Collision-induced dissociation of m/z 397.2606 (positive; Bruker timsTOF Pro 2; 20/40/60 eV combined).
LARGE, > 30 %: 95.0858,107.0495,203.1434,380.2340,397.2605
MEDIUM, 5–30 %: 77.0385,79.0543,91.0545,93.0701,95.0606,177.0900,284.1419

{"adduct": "[M+H]+", "neutral_mass": "396.2525", "precursor_ion": "C23H33N4O2+", "neutral_losses": "H3N (ammonia) to 380.2340", "formula": "C23H32N4O2", "rdbe": "10", "groups": "lactam; secondary amine; benzene ring; pyrazole", "smiles": "Cn1cc(C2NC(=O)CCC2NCc2cccc(OCC3CCCCC3)c2)cn1", "name": "(5R,6S)-5-({[3-(cyclohexylmethoxy)phenyl]methyl}amino)-6-(1-methyl-1H-pyrazol-4-yl)piperidin-2-one"}
